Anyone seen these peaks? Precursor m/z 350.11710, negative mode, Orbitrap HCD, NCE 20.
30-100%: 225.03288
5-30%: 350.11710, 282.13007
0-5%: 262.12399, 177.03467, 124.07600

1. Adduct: [M-H]-
2. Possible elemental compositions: C11H22ClN7O2S (-0.1 ppm), C14H23F2N3OS2 (-1.9 ppm), C16H21N3O4S (-2.6 ppm), C11H24F2NO7P (-4.2 ppm), C15H19FN5O2P (-4.7 ppm); 39 CHNOPSFCl formulas within 5 ppm
3. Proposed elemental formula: C16H21N3O4S
4. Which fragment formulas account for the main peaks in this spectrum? 225.03288 C9H9N2O3S-; 124.07600 C7H10NO-
5. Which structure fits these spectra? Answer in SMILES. CCC1=C(C)CN(C(=O)NCCc2ccc(S(N)(=O)=O)cc2)C1=O
